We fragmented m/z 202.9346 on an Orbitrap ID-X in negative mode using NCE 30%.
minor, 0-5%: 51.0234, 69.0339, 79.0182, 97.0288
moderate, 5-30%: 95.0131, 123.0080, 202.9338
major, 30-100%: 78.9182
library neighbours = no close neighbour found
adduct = [M-H]-
formula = C6H5BrO3
rdbe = 4
class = Benzenoids > Phenols
smiles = Oc1cc(O)c(Br)c(O)c1
name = 2-bromobenzene-1,3,5-triol
